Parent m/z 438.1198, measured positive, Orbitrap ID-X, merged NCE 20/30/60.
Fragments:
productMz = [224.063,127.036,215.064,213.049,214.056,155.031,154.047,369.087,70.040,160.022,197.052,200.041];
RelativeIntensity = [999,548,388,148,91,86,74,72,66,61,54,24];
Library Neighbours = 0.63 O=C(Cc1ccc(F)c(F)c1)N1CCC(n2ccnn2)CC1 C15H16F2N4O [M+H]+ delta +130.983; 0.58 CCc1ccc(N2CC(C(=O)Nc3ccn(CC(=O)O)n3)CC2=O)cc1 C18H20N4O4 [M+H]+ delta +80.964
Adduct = [M+H]+
Formula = C22H17F2N5OS
Fragments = 224.063 C10H8F2N3O+; 215.064 C12H11N2S+; 127.036 C7H5F2+
Class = Benzenoids > Benzene and substituted derivatives > Phenylpropanes
Groups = alcohol, nitrile, benzene ring, thiazole, aryl fluoride
Name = Isavuconazole
Smiles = CC(c1nc(-c2ccc(C#N)cc2)cs1)C(O)(Cn1cncn1)c1cc(F)ccc1F
